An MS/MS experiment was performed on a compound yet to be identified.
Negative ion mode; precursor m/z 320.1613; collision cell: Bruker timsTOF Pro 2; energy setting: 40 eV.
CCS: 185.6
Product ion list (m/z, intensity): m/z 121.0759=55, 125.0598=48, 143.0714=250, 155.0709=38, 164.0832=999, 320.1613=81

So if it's [M-H]-, the molecule itself is 320.1613 + 1.0073 = 321.1686 Da.
Accurate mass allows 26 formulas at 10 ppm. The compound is C16H23N3O4 (-0.9 ppm, 7 rings plus double bonds).
Explained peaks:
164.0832 C8H10N3O-, loss of C8H12O3
155.0709 C8H11O3-, loss of C8H11N3O
143.0714 C7H11O3-, loss of C9H11N3O
125.0598 C7H9O2-, loss of C9H13N3O2
121.0759 C7H9N2-, loss of C9H13NO4
This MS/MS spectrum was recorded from Cn1nc(C(=O)NCC(C(=O)O)C2CCOCC2)cc1C1CC1, which has the formula C16H23N3O4.
